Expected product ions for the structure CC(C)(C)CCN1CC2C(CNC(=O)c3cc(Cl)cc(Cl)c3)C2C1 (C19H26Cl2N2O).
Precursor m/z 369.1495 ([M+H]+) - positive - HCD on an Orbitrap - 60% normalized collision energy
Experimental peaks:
57.070 10 C4H9+
79.054 3 C6H7+
85.101 3 C6H13+
96.080 3 C6H10N+
114.127 12 C7H16N+
162.971 3
172.956 100 C7H3Cl2O+
